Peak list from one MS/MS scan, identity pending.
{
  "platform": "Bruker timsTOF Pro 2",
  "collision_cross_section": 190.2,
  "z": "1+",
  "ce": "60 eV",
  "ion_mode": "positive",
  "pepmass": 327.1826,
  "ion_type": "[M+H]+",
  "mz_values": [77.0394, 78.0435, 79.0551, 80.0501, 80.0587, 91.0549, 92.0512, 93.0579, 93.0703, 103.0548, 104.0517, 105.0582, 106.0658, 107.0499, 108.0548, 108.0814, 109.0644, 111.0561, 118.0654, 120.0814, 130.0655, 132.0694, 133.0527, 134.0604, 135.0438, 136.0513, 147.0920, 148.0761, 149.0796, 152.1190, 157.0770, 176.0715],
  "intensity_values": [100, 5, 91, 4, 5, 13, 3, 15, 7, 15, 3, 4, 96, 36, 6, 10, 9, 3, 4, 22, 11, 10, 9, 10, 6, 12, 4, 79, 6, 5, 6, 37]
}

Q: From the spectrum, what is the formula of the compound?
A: C18H22N4O2
Q: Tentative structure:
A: CC(=O)Nc1cc(C(=O)Nc2cnc(CC(C)C)nc2)ccc1C
